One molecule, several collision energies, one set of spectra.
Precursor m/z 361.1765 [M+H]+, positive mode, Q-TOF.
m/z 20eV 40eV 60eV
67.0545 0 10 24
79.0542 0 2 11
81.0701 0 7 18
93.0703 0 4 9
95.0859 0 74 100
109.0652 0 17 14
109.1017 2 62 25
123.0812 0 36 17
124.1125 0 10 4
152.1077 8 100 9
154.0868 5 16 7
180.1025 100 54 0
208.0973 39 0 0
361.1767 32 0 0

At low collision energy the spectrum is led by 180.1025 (C10H14NO2+); at high energy, 95.0859 (C7H11+) takes over.
1. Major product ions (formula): 208.0973 C11H14NO3+; 180.1025 C10H14NO2+; 154.0868 C8H12NO2+; 152.1077 C9H14NO+; 124.1125 C8H14N+; 123.0812 C8H11O+; 109.1017 C8H13+; 109.0652 C7H9O+
2. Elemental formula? C19H24N2O5
3. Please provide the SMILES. COc1cc(NC(=O)CN2C(=O)CC3(CCCCC3)C2=O)cc(OC)c1
